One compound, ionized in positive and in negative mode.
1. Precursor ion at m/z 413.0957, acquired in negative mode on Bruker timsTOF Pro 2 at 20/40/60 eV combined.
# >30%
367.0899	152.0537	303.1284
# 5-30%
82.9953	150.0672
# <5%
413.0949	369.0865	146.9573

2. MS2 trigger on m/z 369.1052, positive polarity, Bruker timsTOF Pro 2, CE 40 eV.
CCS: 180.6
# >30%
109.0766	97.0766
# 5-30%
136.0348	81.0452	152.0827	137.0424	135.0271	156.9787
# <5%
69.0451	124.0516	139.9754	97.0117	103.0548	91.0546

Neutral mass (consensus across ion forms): 368.0975 from 413.0957 as [M+HCOO]-; 368.0979 from 369.1052 as [M+H]+
Question: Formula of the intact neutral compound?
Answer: C15H20N4O3S2
Question: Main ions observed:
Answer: from the [M+H]+ precursor, 152.0827 C7H10N3O+; 136.0348 C8H8S+; 109.0766 C6H9N2+; 97.0766 C5H9N2+; 81.0452 C4H5N2+
Question: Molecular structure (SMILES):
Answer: CCn1cc(CNC(=O)NC2CC(C)S(=O)(=O)c3sccc32)cn1
